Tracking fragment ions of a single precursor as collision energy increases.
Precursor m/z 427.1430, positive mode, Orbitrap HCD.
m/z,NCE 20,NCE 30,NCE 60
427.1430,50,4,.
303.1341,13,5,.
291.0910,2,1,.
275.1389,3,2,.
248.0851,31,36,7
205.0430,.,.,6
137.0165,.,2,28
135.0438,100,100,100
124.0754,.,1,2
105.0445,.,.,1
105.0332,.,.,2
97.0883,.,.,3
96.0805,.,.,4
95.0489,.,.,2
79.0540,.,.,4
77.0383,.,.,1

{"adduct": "[M+H]+", "formula": "C21H22N4O4S", "smiles": "O=C(CN1CCC(c2nc(-c3cccs3)no2)CC1)NCc1ccc2c(c1)OCO2"}
